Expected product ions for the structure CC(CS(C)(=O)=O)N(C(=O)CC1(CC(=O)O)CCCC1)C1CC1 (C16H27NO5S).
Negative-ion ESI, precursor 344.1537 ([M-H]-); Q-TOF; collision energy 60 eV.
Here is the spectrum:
strong [over 30%]: [123.082	180.139]
medium [5 to 30%]: [78.985	82.029	93.001	137.097	153.127	164.107]
Collision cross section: 201.1
